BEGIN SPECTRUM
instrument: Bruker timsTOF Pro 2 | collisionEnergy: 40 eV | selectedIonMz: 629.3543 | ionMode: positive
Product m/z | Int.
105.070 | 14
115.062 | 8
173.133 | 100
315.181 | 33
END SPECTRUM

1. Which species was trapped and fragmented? [2M+H]+
2. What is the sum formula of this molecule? C17H22N4O2
3. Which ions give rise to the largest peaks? 315.181 C17H23N4O2+; 173.133 C13H17+; 105.070 C8H9+
4. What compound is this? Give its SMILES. Cc1ccccc1C1(C(=O)NCc2n[nH]c(=O)[nH]2)CCCCC1
5. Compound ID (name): 1-(2-methylphenyl)-N-[(5-oxo-4,5-dihydro-1H-1,2,4-triazol-3-yl)methyl]cyclohexane-1-carboxamide
